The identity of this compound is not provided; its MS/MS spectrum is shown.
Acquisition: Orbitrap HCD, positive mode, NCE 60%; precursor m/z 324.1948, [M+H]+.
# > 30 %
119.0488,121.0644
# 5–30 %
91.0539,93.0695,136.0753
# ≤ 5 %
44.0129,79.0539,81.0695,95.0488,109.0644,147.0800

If [M+H]+ is correct, the neutral compound is 324.1948 - 1.0073 = 323.1875 Da.
There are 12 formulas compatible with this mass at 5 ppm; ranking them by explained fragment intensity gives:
C14H22FN7O +1.7 ppm, 100%
C21H25NO2 -3.1 ppm, 100%
C16H26ClN5 -0.5 ppm, 18%
C19H24F3N +4.5 ppm, 18%
Parsimony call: C21H25NO2 (-3.1 ppm, RDBE 10) beats C14H22FN7O, which covers the fragments equally but needs more heteroatom kinds.
Product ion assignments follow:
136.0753 C8H10NO+, loss of C13H16O
121.0644 C8H9O+, loss of C13H17NO
119.0488 C8H7O+, loss of C13H19NO
109.0644 C7H9O+, loss of C14H17NO
93.0695 C7H9+, loss of C14H17NO2
91.0539 C7H7+, loss of C14H19NO2
81.0695 C6H9+, loss of C15H17NO2
44.0129 CH2NO+, loss of C20H24O
The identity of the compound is COc1ccc(C2(CNC(=O)c3ccc(C)cc3)CCCC2)cc1, formula C21H25NO2.
